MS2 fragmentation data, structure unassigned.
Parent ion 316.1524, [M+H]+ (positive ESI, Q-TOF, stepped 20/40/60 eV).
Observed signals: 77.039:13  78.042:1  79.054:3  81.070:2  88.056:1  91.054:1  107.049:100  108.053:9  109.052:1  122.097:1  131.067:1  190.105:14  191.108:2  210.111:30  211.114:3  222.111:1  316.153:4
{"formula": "C16H20F3NO2", "smiles": "CN(Cc1ccc(O)cc1)C(=O)C1CCCCC1C(F)(F)F"}
